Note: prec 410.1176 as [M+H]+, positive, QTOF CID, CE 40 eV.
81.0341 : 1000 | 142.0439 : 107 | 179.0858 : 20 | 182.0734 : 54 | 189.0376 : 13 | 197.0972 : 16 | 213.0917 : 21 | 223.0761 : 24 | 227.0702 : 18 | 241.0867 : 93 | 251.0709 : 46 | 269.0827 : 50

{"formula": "C21H19N3O4S", "precursor_ion": "C21H20N3O4S+", "fragments": "142.0439 C5H8N3S+, 81.0341 C5H5O+", "groups": "phenol, thioether, benzene ring, furan", "smiles": "Cc1c(O)ccc2c(CSc3nnc(C4CC4)n3Cc3ccco3)cc(=O)oc12"}
